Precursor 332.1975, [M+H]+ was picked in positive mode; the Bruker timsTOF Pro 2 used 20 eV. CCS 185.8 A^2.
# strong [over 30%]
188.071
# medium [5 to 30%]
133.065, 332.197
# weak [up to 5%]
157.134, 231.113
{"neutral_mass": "331.1896", "formula": "C18H25N3O3", "fragments": "188.071 C11H10NO2+", "smiles": "CCN(CC)C(=O)CN(C)Cc1ncc(-c2ccc(OC)cc2)o1"}
